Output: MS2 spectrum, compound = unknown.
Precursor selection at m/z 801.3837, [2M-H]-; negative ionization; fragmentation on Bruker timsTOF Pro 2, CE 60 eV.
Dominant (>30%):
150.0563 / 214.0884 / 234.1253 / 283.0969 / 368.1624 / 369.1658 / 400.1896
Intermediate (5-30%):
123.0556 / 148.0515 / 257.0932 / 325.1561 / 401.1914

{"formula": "C21H27N3O5", "smiles": "COC1(c2nc(C3CCOCC3)no2)CCN(C(=O)c2cc(C)ccc2O)CC1"}
